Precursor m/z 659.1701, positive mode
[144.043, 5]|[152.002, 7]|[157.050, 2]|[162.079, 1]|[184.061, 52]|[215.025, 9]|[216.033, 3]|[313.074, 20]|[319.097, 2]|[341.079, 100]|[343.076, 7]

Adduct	[2M+Na]+
Formula	C13H14N6O2S
Fragments	341.079 C13H14N6NaO2S+
Smiles	COc1ccc(C)cc1-n1nnnc1SCc1nnc(C)o1
Instrument	Bruker timsTOF Pro 2
Collision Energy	20/40/60 eV combined
Ccs	246.5
